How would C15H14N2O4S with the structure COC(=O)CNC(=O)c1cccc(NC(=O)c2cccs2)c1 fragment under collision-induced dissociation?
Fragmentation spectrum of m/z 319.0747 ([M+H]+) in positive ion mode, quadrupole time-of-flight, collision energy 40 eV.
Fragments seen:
(110.990, 100%) (169.052, 25%) (170.059, 15%) (174.038, 12%) (184.022, 24%) (201.024, 12%) (202.032, 18%) (230.027, 52%)
Ion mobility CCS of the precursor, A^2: 177.4
